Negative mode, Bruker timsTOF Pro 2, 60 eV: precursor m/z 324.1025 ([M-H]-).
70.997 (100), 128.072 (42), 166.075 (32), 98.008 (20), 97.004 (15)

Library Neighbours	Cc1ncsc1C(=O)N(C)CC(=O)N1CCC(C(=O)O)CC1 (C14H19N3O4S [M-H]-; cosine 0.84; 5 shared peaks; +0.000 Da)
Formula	C14H19N3O4S
Fragments	166.075 C8H10N2O2-; 128.072 C6H10NO2-; 98.008 C4H4NS-
Groups	carboxylic acid, amide, piperidine, thiazole
Smiles	C(=O)(CN(C)C(=O)c1scnc1C)N1CCCC(C(=O)O)C1
